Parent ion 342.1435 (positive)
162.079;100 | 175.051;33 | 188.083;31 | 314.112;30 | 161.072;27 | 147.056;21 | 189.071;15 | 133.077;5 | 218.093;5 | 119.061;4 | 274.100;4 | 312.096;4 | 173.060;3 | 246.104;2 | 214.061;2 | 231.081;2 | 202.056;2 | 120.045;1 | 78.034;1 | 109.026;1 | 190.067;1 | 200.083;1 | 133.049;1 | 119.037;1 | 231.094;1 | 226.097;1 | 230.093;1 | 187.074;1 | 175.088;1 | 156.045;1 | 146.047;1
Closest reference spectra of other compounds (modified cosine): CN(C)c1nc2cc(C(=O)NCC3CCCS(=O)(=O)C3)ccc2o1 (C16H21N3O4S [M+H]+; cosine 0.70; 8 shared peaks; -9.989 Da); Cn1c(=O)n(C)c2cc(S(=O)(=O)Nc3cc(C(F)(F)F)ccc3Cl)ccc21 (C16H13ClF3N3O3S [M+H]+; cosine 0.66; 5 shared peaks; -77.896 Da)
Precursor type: [M+H]+
What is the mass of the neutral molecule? 341.1351
Elemental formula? C16H18F3N3O2
Give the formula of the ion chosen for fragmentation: C16H19F3N3O2+
Interpreted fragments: 314.112 C14H15F3N3O2+; 175.051 C9H7N2O2+; 162.079 C9H10N2O+
Functional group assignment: amide, benzene ring, trifluoromethyl
Give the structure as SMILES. CN(C)c1nc2cc(C(=O)NCC3(C(F)(F)F)CCC3)ccc2o1
Record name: 2-(dimethylamino)-N-{[1-(trifluoromethyl)cyclobutyl]methyl}-1,3-benzoxazole-5-carboxamide
MS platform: Bruker timsTOF Pro 2
Energy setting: 60 eV
CCS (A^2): 182.9
